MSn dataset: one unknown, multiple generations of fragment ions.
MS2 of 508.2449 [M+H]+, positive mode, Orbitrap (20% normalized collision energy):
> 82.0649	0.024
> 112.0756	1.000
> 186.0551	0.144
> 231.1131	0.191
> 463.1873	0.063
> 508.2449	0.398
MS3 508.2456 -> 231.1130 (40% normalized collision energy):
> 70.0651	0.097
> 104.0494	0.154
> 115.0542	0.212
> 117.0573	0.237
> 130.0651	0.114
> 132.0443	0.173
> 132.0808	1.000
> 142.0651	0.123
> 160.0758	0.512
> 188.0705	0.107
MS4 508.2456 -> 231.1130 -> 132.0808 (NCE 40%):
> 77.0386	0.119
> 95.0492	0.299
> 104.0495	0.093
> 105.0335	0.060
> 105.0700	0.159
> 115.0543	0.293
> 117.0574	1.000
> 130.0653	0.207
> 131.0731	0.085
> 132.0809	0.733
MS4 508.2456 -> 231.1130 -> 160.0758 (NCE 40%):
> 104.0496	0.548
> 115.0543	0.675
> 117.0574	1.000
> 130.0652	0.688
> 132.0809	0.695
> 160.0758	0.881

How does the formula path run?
C29H30N7O2+ -(C16H15N5)-> C13H15N2O2+ -(C4H5NO2)-> C9H10N+
C29H30N7O2+ -(C16H15N5)-> C13H15N2O2+ -(C3H5NO)-> C10H10NO+
- What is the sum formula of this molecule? C29H29N7O2
- Compound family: Benzenoids > Benzene and substituted derivatives > Anilides
- Output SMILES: Cc1cc(NC(=O)c2cccc(NC(=O)C=CCN(C)C)c2)ccc1Nc1nccc(-c2cccnc2)n1
- Any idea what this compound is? JNK-IN-8
